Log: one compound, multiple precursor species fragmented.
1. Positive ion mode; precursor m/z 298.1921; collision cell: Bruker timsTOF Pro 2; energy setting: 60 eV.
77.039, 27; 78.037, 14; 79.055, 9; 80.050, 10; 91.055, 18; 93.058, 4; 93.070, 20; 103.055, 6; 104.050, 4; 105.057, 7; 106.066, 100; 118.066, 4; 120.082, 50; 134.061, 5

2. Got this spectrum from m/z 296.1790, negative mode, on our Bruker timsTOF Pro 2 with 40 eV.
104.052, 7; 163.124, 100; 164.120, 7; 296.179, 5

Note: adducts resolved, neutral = 297.1848 from 298.1921 as [M+H]+; 297.1863 from 296.1790 as [M-H]-.
{"formula": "C18H23N3O", "fragments": "from the [M+H]+ precursor, 120.082 C8H10N+; 106.066 C7H8N+; 93.070 C7H9+; 91.055 C7H7+; 77.039 C6H5+", "smiles": "Cc1ccc(CN(C)C)cc1NC(=O)CCc1ccncc1"}
